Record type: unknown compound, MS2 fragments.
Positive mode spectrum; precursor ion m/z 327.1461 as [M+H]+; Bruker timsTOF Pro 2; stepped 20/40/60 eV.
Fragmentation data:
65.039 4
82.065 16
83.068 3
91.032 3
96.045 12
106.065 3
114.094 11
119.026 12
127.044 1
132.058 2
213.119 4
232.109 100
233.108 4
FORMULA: C17H18N4O3
SMILES: COC1CC(COc2cccnc2)N(C(=O)c2cc(C#N)c[nH]2)C1
